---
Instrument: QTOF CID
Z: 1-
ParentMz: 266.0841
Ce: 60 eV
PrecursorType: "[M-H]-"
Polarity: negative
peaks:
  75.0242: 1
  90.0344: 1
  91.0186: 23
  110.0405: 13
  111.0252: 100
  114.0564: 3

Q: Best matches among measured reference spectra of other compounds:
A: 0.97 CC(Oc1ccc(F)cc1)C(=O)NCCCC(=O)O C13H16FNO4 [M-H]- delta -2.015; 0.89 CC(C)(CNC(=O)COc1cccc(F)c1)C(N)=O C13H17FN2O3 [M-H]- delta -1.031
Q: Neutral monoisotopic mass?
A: 267.0907
Q: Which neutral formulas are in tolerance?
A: C10H15F2NO5 (-1.7 ppm), C13H14FNO4 (+2.6 ppm), C10H19Cl2N3O (+3.2 ppm); 19 CHNOPSFCl formulas within 10 ppm
Q: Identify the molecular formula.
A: C13H14FNO4
Q: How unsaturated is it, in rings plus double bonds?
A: 7
Q: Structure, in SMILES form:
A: O=C(O)C1CCN(C(=O)COc2cccc(F)c2)C1
Q: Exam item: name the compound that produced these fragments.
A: 1-[2-(3-fluorophenoxy)acetyl]pyrrolidine-3-carboxylic acid
